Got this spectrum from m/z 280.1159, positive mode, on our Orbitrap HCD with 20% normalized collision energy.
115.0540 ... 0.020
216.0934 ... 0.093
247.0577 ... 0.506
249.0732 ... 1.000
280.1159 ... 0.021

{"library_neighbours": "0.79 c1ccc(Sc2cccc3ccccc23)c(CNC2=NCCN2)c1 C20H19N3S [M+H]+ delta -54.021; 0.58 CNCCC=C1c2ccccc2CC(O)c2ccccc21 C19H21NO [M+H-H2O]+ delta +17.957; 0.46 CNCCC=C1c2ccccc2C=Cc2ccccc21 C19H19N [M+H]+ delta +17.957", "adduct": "[M+H]+", "candidate_formulas": "C12H16F3NO3 (+1.4 ppm), C18H17NS (+1.6 ppm), C10H13N7O3 (+2.3 ppm), C8H18N5O4P (-3.6 ppm); 11 CHNOPSFCl formulas within 5 ppm", "formula": "C18H17NS", "fragments": "249.0732 C17H13S+; 247.0577 C17H11S+", "neutral_losses": "CH5N (methylamine) to 249.0732", "rdbe": "11", "smiles": "CNCc1ccccc1Sc1cccc2ccccc12", "name": "IFN alpha-IFNAR-IN-1"}
